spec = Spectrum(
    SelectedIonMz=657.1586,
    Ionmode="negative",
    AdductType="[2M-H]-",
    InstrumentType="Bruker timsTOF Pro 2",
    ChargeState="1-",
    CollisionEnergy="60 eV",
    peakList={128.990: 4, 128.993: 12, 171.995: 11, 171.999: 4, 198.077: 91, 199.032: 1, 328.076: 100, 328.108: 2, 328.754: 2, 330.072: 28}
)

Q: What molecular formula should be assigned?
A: C15H17ClFNO4
Q: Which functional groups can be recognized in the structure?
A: carboxylic acid, amide, benzene ring, aryl fluoride, aryl chloride
Q: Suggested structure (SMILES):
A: O=C(NCC(C(=O)O)C1CCOCC1)c1c(F)cccc1Cl
